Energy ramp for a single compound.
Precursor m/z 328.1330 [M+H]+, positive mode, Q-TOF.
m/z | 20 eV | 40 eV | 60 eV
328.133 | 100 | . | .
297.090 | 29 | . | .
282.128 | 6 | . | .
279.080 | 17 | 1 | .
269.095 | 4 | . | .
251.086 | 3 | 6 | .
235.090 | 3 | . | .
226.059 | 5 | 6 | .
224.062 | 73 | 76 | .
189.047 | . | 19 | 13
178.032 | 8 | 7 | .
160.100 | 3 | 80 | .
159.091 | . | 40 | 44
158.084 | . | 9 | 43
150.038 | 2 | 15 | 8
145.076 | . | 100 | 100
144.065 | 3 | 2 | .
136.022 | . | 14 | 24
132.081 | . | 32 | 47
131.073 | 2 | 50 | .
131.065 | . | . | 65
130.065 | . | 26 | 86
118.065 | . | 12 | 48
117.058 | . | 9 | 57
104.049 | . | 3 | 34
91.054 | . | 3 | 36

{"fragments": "297.090 C13H17N2O4S+; 279.080 C13H15N2O3S+; 224.062 C10H12N2O2S+; 160.100 C10H12N2+; 159.091 C10H11N2+; 158.084 C10H10N2+; 150.038 C8H8NS+; 136.022 C7H6NS+", "formula": "C14H21N3O4S", "smiles": "CNS(=O)(=O)c1ccccc1N1CCN(C(C)C(=O)O)CC1"}
